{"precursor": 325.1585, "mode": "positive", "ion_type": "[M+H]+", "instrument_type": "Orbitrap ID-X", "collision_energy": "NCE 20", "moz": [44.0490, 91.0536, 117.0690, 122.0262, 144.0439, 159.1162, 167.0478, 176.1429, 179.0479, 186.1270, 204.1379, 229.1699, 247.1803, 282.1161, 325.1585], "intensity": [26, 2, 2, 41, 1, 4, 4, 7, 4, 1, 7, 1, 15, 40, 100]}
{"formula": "C16H24N2O3S", "rdbe": "6", "smiles": "CN(CC(=O)N1CCCCC(c2ccccc2)C1)S(C)(=O)=O"}
